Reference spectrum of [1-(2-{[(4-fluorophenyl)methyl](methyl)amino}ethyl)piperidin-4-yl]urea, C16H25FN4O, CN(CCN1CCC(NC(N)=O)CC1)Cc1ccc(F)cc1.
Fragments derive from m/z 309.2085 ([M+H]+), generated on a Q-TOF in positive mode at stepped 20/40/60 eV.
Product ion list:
"170.130","100"; "109.046","77"; "309.209","53";
"166.103","51"; "153.103","26"; "266.203","9";
"110.097","7"; "127.124","6"
Ion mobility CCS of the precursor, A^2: 168.5
